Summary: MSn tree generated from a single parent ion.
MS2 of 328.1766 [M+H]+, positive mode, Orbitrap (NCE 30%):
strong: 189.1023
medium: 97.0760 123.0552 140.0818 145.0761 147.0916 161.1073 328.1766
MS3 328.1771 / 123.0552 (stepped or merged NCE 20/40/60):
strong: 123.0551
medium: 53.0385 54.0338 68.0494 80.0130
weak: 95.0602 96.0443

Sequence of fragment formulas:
C17H22N5O2+, minus C11H15N3O gives C6H7N2O+
Question: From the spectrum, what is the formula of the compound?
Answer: C17H21N5O2
Question: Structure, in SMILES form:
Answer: Cn1nccc1C12CCC(C1)C2C(=O)NCCc1cnc(=O)[nH]c1
